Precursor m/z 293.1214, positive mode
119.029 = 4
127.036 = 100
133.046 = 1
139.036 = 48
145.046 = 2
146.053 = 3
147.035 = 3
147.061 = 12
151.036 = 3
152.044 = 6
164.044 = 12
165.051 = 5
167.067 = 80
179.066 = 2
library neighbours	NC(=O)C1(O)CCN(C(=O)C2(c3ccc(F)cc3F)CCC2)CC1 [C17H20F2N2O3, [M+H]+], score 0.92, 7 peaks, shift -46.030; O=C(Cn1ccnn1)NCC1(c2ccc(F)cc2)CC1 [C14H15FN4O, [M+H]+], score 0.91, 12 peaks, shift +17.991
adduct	[M+H]+
candidate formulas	C14H14F2N4O (+1.9 ppm), C13H19ClF2N2O (-4.4 ppm), C10H21N4O2PS (+6.3 ppm); 30 CHNOPSFCl formulas within 10 ppm
formula	C14H14F2N4O
smiles	O=C(Cn1ccnn1)NCC1(c2ccc(F)cc2F)CC1
name	N-{[1-(2,4-difluorophenyl)cyclopropyl]methyl}-2-(1H-1,2,3-triazol-1-yl)acetamide
instrument	Bruker timsTOF Pro 2
collision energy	40 eV
ccs	168.0
